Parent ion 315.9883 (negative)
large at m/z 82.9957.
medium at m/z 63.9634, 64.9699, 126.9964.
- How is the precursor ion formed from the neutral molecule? [M-H]-
- Which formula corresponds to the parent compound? C12H12ClNO3S2
- Write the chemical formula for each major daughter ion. 82.9957 C4H3S-, 64.9699 HO2S-, 63.9634 O2S-
- Any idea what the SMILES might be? COc1ccc(Cl)cc1S(=O)(=O)NCc1cccs1
- MS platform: Bruker timsTOF Pro 2
- Which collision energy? 60 eV
- Collision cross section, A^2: 165.5
